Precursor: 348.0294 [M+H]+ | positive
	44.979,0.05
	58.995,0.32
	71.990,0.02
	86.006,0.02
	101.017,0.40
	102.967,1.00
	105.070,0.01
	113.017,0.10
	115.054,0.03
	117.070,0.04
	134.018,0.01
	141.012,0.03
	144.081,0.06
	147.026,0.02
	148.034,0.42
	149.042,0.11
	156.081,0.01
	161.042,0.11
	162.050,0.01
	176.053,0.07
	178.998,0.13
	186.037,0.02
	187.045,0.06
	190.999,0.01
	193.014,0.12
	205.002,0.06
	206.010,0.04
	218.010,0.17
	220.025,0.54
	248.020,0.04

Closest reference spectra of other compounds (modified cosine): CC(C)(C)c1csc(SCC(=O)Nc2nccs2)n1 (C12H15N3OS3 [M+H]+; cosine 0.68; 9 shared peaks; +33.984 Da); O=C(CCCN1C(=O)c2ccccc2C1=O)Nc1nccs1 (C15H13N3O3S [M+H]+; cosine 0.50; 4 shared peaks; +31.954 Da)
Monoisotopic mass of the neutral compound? 347.0221
Neutral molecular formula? C15H13N3OS3
Fragment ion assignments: 220.025 C11H10NS2+, 218.010 C11H8NS2+, 205.002 C10H7NS2+, 176.053 C10H10NS+, 113.017 C4H5N2S+, 101.017 C3H5N2S+, 58.995 C2H3S+, 44.979 CHS+
What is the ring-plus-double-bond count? 11
Enter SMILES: Cc1ccc(-c2csc(SCC(=O)Nc3nccs3)n2)cc1
Which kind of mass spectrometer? Orbitrap ID-X
Collision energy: NCE 60%
